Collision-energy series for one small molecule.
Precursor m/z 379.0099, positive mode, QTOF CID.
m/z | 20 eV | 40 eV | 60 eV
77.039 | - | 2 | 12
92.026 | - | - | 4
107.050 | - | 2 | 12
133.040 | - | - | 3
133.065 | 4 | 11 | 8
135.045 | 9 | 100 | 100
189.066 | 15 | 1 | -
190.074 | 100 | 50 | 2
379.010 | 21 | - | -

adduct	[M+H]+
formula	C16H12BrFN2O3
smiles	COc1ccc(-c2nnc(COc3ccc(Br)cc3F)o2)cc1
